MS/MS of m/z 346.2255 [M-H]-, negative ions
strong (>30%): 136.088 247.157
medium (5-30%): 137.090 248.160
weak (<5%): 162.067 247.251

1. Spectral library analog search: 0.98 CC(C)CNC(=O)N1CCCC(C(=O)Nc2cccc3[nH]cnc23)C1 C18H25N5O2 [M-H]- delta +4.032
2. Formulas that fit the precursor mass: C18H29N5O2 (+1.9 ppm), C16H34N3O3P (-2.9 ppm), C18H37NOS2 (+3.2 ppm), C15H30F5N3 (-9.3 ppm), C23H29N3 (-9.7 ppm); 14 CHNOPSFCl formulas within 10 ppm
3. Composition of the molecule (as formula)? C18H29N5O2
4. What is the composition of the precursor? C18H28N5O2-
5. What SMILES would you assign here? Cc1c(C2CC2)n[nH]c1NC(=O)C1CCCN(C(=O)NCC(C)C)C1
6. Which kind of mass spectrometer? Bruker timsTOF Pro 2
7. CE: 40 eV
8. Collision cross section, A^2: 186.6
